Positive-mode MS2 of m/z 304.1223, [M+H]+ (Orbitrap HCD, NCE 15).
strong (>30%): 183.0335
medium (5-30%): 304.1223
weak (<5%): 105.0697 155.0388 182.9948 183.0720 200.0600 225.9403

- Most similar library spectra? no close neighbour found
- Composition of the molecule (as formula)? C14H17N5OS
- Top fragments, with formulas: 183.0335 C6H7N4OS+
- Elucidated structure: CC(NC(=O)CSc1nc(N)cc(N)n1)c1ccccc1
